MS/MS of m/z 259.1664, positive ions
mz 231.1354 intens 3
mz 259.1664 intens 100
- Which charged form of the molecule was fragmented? [M+H]+
- Neutral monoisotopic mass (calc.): 258.1593
- what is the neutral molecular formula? C13H18N6
- Deduced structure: CCn1c(-c2ccn[nH]2)nnc1N1CC2CCC2C1
- Instrument: Orbitrap ID-X
- Energy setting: NCE 20
